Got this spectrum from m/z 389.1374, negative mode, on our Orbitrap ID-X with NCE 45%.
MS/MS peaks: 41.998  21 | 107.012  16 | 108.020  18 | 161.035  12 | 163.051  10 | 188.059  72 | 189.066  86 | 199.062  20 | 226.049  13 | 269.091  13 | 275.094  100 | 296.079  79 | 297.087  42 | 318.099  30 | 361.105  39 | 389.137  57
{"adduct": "[M-H]-", "formula": "C20H18N6O3", "neutral_losses": "C2H4 (ethylene) to 361.105", "groups": "amide, benzene ring, pyridine, pyrazole, pyrimidine", "smiles": "CCn1c(=O)[nH]c2cc(C(=O)Nc3cnn(Cc4cccnc4)c3)ccc2c1=O"}
